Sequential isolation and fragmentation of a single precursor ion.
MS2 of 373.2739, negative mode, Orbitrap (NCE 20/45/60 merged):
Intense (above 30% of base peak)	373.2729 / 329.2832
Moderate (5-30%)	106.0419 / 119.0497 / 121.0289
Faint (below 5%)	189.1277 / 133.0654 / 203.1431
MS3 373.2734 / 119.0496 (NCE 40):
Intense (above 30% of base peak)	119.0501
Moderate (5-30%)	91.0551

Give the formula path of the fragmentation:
C24H37O3-, minus C16H30O2 gives C8H7O-
Adduct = [M-H]-
Formula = C24H38O3
Class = Benzene and substituted derivatives / Benzoic acids and derivatives
Np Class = Polyketides > Aromatic polyketides
Name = Ginkgolic acid C17:1
Smiles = CCCCCCC=CCCCCCCCCCc1cccc(O)c1C(=O)O
Main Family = Ginkgoaceae
